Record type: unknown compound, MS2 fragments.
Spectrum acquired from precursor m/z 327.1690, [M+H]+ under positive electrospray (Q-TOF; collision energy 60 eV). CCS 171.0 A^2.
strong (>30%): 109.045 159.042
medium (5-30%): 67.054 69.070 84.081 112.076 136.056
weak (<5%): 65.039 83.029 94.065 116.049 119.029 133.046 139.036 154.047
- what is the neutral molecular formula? C17H21F3N2O
- Tentative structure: NC1CCC(C(=O)N(Cc2ccccc2C(F)(F)F)C2CC2)C1
